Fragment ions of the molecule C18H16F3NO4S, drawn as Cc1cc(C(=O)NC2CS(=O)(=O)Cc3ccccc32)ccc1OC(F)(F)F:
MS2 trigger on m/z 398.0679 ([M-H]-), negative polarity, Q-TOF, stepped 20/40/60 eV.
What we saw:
#mass/charge | height | annotation
84.991 | 39 | CF3O-
115.056 | 18 | C9H7-
130.066 | 2 | C9H8N-
158.061 | 4 | C10H8NO-
175.038 | 2 | C8H6F3O-
179.017 | 14 | C9H7O2S-
217.049 | 13 | 
218.044 | 11 | 
304.095 | 21 | C17H13F3NO-
316.095 | 3 | C18H13F3NO-
334.106 | 100 | C18H15F3NO2-
350.046 | 2 | C17H11F3NO2S-
398.068 | 95 | C18H15F3NO4S-
